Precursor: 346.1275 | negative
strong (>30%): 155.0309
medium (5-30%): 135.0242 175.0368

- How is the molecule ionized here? [M+HCOO]-
- Exact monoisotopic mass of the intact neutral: 301.1290
- Candidate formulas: C15H18F3NO2 (+1.1 ppm), C8H18F3N7S (-1.2 ppm), C10H16FN7O3 (-1.9 ppm); 32 CHNOPSFCl formulas within 10 ppm
- Which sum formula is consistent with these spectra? C15H18F3NO2
- Key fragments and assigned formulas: 155.0309 C8H5F2O-
- Elucidated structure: O=C(COc1ccc(C(F)(F)F)cc1C)NCC1CCC1
- MS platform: Bruker timsTOF Pro 2
- Energy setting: 60 eV
- Collision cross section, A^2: 190.6
